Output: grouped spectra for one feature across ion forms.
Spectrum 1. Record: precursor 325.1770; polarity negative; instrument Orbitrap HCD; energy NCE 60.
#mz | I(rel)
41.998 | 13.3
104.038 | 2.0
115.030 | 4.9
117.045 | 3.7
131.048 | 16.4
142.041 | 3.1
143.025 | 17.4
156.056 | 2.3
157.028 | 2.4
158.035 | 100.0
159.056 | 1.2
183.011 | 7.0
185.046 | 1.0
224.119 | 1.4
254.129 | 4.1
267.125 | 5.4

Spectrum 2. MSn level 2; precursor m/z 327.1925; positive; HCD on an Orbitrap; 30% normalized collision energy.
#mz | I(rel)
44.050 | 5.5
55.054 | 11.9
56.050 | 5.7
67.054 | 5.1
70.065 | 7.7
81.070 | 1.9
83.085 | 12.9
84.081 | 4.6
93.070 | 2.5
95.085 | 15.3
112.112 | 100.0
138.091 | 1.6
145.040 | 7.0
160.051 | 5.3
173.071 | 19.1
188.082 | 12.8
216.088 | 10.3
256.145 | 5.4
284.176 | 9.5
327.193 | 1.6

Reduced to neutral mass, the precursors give 326.1843 from 325.1770 as [M-H]-, 326.1852 from 327.1925 as [M+H]+.
1. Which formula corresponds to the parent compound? C17H22N6O
2. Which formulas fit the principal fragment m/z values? from the [M-H]- precursor, 142.041 C8H4N3-, 117.045 C7H5N2-, 115.030 C7H3N2-, 41.998 CNO-
3. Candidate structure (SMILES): c1(-c2nnnn2CC)cccc(NC(=O)N2CCC(C3CC3)C2)c1
